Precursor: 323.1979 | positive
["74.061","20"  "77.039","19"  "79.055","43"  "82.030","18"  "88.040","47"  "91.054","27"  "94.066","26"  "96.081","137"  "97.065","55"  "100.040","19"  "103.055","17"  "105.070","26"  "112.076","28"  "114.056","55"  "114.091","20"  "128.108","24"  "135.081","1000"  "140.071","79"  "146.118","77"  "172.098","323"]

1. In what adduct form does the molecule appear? [M+H]+
2. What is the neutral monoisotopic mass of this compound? 322.1893
3. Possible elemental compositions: C10H23F5N6 (+0.6 ppm), C17H26N2O4 (+4.2 ppm), C12H24F2N6O2 (-7.0 ppm), C17H29ClF2O (+9.7 ppm); 24 CHNOPSFCl formulas within 10 ppm
4. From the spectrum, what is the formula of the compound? C17H26N2O4
5. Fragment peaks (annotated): 172.098 C8H14NO3+, 135.081 C9H11O+, 96.081 C6H10N+
6. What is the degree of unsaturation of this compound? 6
7. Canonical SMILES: c1cc(OC)cc(C)c1CNC(=O)N1CC(OC)CC1(C)CO
8. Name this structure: 2-(hydroxymethyl)-4-methoxy-N-[(4-methoxy-2-methylphenyl)methyl]-2-methylpyrrolidine-1-carboxamide
9. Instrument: Bruker timsTOF Pro 2
10. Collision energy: 40 eV
11. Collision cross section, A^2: 182.1
